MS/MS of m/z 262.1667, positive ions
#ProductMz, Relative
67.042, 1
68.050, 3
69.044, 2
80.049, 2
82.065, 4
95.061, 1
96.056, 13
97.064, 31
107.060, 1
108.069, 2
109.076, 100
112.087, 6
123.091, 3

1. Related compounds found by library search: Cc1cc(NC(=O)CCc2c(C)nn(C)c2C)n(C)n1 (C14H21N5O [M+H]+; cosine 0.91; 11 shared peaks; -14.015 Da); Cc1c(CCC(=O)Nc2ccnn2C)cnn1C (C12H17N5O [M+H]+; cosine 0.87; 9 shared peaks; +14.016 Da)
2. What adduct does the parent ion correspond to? [M+H]+
3. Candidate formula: C13H19N5O
4. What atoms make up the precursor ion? C13H20N5O+
5. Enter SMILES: c1cn(C)nc1N(C)C(=O)CCc1cnn(C)c1C
6. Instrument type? Bruker timsTOF Pro 2
7. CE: 60 eV
8. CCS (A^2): 164.0
